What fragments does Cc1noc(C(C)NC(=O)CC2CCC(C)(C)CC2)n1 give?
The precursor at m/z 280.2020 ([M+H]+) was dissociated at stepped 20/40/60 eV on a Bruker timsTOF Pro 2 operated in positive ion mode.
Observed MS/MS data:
67.0542 / 3
69.0699 / 70
83.0854 / 49
85.0396 / 6
109.1017 / 4
111.0554 / 4
111.1174 / 2
125.1329 / 66
128.0823 / 75
135.1169 / 3
153.1279 / 100
280.2020 / 17
CCS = 173.4
